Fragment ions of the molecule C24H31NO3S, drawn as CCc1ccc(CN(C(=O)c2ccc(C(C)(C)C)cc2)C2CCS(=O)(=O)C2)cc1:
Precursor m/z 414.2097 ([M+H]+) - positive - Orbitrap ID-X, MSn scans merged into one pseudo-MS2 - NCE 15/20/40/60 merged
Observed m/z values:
"m/z","rel. int. [%]","ion"
"51.0229","3",""
"65.0385","16",""
"77.0385","13","C6H5+"
"78.0463","19","C6H6+"
"79.0541","6","C6H7+"
"91.0541","53","C7H7+"
"93.0698","2","C7H9+"
"95.0491","6",""
"103.0541","18","C8H7+"
"104.0620","24","C8H8+"
"105.0698","5","C8H9+"
"115.0542","4","C9H7+"
"117.0698","14","C9H9+"
"118.0776","5","C9H10+"
"119.0854","100","C9H11+"
"146.0726","4","C10H10O+"
"161.0961","29","C11H13O+"
"414.2103","3","C24H32NO3S+"
